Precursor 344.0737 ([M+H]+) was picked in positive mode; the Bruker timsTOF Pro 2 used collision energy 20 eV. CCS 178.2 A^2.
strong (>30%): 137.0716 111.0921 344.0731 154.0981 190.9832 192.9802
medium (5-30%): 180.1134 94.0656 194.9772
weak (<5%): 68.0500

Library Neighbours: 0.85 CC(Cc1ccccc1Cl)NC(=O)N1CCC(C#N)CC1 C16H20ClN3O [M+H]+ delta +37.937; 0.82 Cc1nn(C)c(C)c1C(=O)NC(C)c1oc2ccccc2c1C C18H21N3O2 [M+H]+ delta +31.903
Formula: C15H16Cl2FN3O
Smiles: c1c(F)c(Cl)cc(Cl)c1C(C)NC(=O)N1CCC(C#N)CC1
Name: 4-cyano-N-[1-(2,4-dichloro-5-fluorophenyl)ethyl]piperidine-1-carboxamide
